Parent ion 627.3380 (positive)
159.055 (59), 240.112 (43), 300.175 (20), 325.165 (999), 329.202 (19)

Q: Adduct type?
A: [2M+Na]+
Q: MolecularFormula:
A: C16H22N4O2
Q: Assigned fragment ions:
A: 240.112 C14H14N3O+; 159.055 C9H7N2O+
Q: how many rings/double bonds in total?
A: 8
Q: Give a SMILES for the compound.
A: CC(N)CC(=O)N1CCC(n2c(=O)[nH]c3ccccc32)CC1
Q: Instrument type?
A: Bruker timsTOF Pro 2
Q: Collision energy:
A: stepped 20/40/60 eV
Q: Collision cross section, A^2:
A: 238.0
